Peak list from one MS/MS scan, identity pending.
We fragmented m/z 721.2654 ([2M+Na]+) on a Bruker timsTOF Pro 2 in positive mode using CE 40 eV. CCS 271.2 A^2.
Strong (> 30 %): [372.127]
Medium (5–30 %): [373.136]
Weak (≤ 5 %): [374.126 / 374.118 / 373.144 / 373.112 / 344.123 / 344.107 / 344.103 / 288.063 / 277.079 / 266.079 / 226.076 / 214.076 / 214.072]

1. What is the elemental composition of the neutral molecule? C16H20FN5OS
2. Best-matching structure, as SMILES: CC(C)(C)SCC(=O)Nc1cc(-n2nnnc2C2CC2)ccc1F
